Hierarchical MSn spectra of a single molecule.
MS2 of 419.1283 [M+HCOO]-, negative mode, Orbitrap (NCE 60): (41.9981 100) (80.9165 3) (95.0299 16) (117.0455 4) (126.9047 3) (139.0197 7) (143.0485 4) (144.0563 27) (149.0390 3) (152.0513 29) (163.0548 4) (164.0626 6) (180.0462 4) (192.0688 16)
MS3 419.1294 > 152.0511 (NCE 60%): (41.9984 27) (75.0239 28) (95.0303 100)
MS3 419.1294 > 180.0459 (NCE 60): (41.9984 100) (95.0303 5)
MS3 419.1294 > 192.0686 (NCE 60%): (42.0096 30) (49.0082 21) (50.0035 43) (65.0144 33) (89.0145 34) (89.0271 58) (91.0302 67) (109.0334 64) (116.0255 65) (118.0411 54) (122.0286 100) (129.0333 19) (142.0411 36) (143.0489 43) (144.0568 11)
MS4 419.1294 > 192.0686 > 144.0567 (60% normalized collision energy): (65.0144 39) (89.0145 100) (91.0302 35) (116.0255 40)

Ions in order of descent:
C18H17F2N6O4- -(C10H10FNO4)-> C8H7FN5- -(FHN2)-> C8H6N3-
FORMULA	C17H16F2N6O2
SMILES	Cc1nnnn1-c1cc(NC(=O)NCC(O)c2ccc(F)cc2)ccc1F
